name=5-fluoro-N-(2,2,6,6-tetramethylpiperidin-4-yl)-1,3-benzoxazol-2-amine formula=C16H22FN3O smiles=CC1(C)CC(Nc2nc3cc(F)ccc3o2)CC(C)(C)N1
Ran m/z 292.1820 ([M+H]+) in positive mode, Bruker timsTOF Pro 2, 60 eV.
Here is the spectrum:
mz;Abund;ion
79.0556;75;
80.0506;40;
81.0711;76;C6H9+
83.0303;252;
84.0820;78;C5H10N+
98.0411;85;
108.0253;176;C6H3FN+
108.0696;47;
111.0251;615;
123.0360;42;C6H4FN2+
136.0199;137;C7H3FNO+
138.0362;48;C7H5FNO+
150.0358;41;C8H5FNO+
152.0521;66;
153.0468;1000;C7H6FN2O+
163.0314;85;C8H4FN2O+
176.0508;112;C10H7FNO+
179.0625;66;C9H8FN2O+
202.0669;99;C12H9FNO+
